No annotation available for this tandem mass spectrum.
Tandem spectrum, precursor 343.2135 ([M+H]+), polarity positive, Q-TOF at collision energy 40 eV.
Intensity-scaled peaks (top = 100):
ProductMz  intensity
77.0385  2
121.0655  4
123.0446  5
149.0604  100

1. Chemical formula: C19H26N4O2
2. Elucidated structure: Cc1nc(C)n(CC2CCCN(Cc3ccc4c(c3)OCCO4)C2)n1
